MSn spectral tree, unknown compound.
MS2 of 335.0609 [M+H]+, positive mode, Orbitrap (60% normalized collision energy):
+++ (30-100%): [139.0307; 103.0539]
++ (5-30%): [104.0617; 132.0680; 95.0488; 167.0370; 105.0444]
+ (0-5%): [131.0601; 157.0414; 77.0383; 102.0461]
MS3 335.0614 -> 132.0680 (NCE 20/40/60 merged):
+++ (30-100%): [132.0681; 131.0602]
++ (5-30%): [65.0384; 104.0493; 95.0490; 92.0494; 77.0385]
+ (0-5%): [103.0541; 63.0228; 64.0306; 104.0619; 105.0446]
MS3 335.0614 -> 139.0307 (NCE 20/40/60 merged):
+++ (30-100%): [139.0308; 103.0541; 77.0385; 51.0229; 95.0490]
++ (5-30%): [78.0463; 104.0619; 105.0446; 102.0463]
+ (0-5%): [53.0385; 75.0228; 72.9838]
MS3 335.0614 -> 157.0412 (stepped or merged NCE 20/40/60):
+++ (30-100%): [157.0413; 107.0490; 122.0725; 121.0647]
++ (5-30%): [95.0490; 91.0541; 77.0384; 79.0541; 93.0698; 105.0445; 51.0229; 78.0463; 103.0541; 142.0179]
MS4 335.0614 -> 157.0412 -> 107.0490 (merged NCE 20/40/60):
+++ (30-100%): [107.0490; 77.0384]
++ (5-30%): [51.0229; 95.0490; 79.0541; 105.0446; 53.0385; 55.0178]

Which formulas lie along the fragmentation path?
C16H16ClN2O2S+ -(C8H8ClO2S)-> C8H8N2+
C16H16ClN2O2S+ -(C8H8N2O2S)-> C8H8Cl+
Give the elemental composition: C16H15ClN2O2S. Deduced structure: Cc1cc(S(=O)(=O)n2c(C)nc3ccccc32)c(C)cc1Cl.
